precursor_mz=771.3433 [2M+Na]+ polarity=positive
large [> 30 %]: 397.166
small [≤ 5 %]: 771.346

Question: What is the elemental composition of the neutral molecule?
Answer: C19H26N4O2S
Question: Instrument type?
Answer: Bruker timsTOF Pro 2
Question: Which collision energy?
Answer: 20 eV
Question: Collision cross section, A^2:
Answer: 283.6
